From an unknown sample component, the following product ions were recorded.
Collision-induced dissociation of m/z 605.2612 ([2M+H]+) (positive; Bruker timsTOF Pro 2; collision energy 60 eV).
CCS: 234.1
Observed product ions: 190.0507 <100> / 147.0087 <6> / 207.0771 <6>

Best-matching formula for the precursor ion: C32H37N4O8+. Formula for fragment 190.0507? C10H8NO3+. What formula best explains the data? C16H18N2O4. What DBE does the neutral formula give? 9. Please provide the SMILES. O=C1NCCOc2ccc(C(=O)N3CCC4(O)CC4C3)cc21.
